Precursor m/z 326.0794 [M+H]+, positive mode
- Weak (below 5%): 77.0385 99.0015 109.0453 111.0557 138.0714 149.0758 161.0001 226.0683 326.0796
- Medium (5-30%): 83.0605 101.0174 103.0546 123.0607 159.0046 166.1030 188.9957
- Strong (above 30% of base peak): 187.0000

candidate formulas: C14H16FN3OS2 (+0.7 ppm), C16H11F4NO2 (-1.4 ppm), C13H18ClF2NO2S (+2.0 ppm); 76 CHNOPSFCl formulas within 10 ppm
formula: C14H16FN3OS2
fragments: 187.0000 C6H7N2OS2+; 159.0046 C5H7N2S2+; 123.0607 C8H8F+; 103.0546 C8H7+; 101.0174 C3H5N2S+
diagnostic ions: 77.0385 = phenyl
groups: amide, thioether, benzene ring, aryl fluoride
smiles: Cc1nnc(SC(C)C(=O)NCCc2ccc(F)cc2)s1
name: N-[2-(4-fluorophenyl)ethyl]-2-[(5-methyl-1,3,4-thiadiazol-2-yl)sulfanyl]propanamide
instrument: Bruker timsTOF Pro 2
collision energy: 20/40/60 eV combined
ccs: 165.3
